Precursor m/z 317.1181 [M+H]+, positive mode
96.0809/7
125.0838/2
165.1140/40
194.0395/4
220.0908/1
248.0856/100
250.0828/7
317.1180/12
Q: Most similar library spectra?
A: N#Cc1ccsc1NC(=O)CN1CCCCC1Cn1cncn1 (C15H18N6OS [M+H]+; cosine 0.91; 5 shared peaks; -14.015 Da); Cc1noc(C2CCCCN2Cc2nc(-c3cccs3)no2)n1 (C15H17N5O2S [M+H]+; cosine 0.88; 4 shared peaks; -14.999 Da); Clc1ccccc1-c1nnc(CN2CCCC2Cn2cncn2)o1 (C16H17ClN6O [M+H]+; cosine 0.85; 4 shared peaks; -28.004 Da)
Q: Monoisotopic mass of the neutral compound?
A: 316.1106
Q: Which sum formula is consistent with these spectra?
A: C14H16N6OS
Q: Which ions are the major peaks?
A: 248.0856 C12H14N3OS+, 194.0395 C8H8N3OS+, 165.1140 C8H13N4+, 96.0809 C6H10N+
Q: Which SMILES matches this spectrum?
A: N#Cc1ccsc1NC(=O)CN1CCCC1Cn1cncn1
Q: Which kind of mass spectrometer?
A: Bruker timsTOF Pro 2
Q: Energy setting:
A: 20 eV
Q: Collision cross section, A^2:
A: 166.4
